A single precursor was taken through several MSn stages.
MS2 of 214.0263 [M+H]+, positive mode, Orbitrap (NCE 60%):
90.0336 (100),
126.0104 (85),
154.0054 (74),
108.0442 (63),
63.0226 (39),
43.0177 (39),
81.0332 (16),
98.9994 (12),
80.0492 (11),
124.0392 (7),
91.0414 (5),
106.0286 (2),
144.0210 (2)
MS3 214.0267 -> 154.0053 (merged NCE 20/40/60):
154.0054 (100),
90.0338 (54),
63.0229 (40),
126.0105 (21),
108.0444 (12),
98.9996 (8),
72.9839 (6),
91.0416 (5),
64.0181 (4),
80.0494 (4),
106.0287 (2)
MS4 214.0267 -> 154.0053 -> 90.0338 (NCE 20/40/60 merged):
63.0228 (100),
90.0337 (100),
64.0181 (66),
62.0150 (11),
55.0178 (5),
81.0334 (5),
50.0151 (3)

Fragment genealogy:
C9H9ClNO3+ -(C2H4O2)-> C7H5ClNO+ -(CHClO)-> C6H4N+
1. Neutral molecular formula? C9H8ClNO3
2. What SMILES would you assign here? CC(=O)Nc1c(Cl)cccc1C(=O)O
